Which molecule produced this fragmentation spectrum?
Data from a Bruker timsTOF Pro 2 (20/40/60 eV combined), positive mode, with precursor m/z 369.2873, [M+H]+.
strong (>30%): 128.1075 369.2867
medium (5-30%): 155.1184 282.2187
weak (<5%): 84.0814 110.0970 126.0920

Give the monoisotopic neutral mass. 368.2787
Characteristic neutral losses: C4H9NO (morpholine) to 282.2187
Molecular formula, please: C19H36N4O3
Index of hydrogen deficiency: 4
Which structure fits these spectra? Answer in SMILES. CN1CCC(CNC(=O)C(C)(C)N2CCOCC2)(N2CCOCC2)CC1
Name: 2-methyl-N-{[1-methyl-4-(morpholin-4-yl)piperidin-4-yl]methyl}-2-(morpholin-4-yl)propanamide
